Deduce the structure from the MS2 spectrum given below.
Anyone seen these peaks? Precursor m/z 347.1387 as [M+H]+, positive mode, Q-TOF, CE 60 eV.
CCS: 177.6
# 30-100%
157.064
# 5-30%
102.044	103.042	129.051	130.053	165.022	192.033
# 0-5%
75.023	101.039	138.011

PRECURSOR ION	C16H20ClN6O+
FRAGMENTS	192.033 C9H7ClN3+, 103.042 C7H5N+
FORMULA	C16H19ClN6O
RDBE	10
GROUPS	tertiary amine; urea; benzene ring; piperidine; aryl chloride
SMILES	CN1C(=O)NC2CN(Cc3ccc(Cl)cc3-n3cncn3)CCC21
